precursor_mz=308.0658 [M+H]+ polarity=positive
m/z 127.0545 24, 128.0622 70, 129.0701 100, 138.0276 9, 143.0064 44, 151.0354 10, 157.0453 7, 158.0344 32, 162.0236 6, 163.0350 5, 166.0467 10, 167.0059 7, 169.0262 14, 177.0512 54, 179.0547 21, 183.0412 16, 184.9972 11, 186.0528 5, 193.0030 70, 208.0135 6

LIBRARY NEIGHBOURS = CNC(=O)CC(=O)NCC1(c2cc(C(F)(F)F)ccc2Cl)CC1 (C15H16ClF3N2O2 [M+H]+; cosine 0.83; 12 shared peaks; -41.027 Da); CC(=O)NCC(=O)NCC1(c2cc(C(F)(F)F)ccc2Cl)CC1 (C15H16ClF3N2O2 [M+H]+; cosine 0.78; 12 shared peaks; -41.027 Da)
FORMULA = C13H13ClF3NO2
GROUPS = amide; alcohol; benzene ring; trifluoromethyl; aryl chloride
SMILES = O=C(CO)NCC1(c2cc(C(F)(F)F)ccc2Cl)CC1
INSTRUMENT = Bruker timsTOF Pro 2
COLLISION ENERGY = 60 eV
CCS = 165.9
